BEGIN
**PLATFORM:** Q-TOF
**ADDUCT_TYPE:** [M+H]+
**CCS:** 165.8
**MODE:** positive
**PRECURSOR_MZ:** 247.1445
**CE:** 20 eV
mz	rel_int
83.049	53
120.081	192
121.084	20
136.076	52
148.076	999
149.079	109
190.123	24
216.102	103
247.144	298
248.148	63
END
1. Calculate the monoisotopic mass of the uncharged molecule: 246.1368
2. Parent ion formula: C14H19N2O2+
3. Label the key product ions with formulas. 216.102 C13H14NO2+; 148.076 C9H10NO+; 120.081 C8H10N+
4. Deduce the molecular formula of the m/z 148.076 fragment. C9H10NO+
5. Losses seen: CH5N (methylamine) to 216.102
6. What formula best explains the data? C14H18N2O2
7. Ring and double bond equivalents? 7
8. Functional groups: amide; benzene ring
9. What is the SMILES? CNC(=O)c1ccc(CNC(=O)C2CC2C)cc1
